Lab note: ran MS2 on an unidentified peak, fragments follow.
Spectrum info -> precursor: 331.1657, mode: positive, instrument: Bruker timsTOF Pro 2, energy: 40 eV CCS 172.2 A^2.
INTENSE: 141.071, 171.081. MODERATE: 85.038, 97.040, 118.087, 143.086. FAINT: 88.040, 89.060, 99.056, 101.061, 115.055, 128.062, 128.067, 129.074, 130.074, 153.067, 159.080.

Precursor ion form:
[M+H]+
Molecular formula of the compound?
C18H22N2O4
What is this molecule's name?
1-[(1,3-dioxan-2-yl)methyl]-3-[(2-methoxynaphthalen-1-yl)methyl]urea
Resolved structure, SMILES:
COc1ccc2ccccc2c1CNC(=O)NCC1OCCCO1
